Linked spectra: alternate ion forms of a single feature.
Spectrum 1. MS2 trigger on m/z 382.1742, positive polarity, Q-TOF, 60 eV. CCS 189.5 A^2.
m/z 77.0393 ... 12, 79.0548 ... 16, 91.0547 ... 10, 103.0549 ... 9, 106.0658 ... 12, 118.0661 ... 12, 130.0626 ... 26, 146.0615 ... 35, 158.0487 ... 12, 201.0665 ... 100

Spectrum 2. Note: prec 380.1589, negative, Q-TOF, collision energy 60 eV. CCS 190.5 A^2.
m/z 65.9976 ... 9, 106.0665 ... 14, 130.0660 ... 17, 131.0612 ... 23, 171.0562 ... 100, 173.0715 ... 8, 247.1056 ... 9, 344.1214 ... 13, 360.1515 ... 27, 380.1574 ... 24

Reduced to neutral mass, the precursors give 381.1669 from 382.1742 as [M+H]+; 381.1662 from 380.1589 as [M-H]-.
formula	C19H22F3N3O2
fragments	from the [M-H]- precursor, 360.1515 C19H20F2N3O2-, 344.1214 C18H16F2N3O2-, 171.0562 C10H7N2O-, 131.0612 C8H7N2-, 106.0665 C7H8N-
smiles	Cc1ccc(-n2[nH]c(C(=O)N3CCC(C(F)(F)F)C(C)(C)C3)cc2=O)cc1
name	5-[3,3-dimethyl-4-(trifluoromethyl)piperidine-1-carbonyl]-2-(4-methylphenyl)-2,3-dihydro-1H-pyrazol-3-one
